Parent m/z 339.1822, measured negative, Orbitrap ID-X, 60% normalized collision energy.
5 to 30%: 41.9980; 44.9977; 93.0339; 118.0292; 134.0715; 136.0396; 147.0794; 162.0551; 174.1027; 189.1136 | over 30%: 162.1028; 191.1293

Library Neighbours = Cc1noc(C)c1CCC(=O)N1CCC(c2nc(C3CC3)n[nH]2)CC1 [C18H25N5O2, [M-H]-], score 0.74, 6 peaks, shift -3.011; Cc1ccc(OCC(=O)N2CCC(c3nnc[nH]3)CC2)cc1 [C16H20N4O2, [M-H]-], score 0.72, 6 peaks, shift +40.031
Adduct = [M-H]-
Formula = C19H24N4O2
Precursor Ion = C19H23N4O2-
Smiles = CCOc1ccccc1C(=O)N1CCC(c2nc(C3CC3)n[nH]2)CC1
Name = 4-(5-CYCLOPROPYL-4H-1,2,4-TRIAZOL-3-YL)-1-(2-ETHOXYBENZOYL)PIPERIDINE
